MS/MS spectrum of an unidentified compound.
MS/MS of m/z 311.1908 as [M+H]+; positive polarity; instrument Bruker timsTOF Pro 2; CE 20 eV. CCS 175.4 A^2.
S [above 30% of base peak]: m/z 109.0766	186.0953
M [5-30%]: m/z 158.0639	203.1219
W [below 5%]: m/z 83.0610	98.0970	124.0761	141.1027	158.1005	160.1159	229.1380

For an [M+H]+ ion, the uncharged species has mass 311.1908 - 1.0073 = 310.1835 Da.
The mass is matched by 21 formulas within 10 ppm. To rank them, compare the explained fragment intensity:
C15H26N4OS +2.6 ppm, 100%
C8H23FN10S +7.5 ppm, 100%
C10H21F3N8 -1.9 ppm, 98%
Candidates C15H26N4OS and C8H23FN10S share identical fragment coverage; final call C15H26N4OS (+2.6 ppm, RDBE 5).
Product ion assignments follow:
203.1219 C9H19N2OS+, loss of C6H8N2
186.0953 C9H16NOS+, loss of C6H11N3
160.1159 C8H18NS+, loss of C7H9N3O
158.1005 C8H16NS+, loss of C7H11N3O
158.0639 C7H12NOS+, loss of C8H15N3
124.0761 C7H10NO+, loss of C8H17N3S
109.0766 C6H9N2+, loss of C9H18N2OS
Structural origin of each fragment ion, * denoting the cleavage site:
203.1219 *NC(=O)N1CCCCC(SCC)C1
186.0953 *C(=O)N1CCCCC(SCC)C1
160.1159 *N1CCCCC(SCC)C1
158.1005 *N1CCCCC(SCC)C1
Note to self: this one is CCSC1CCCCN(C(=O)NC(C)c2cnn(C)c2)C1, C15H26N4OS.
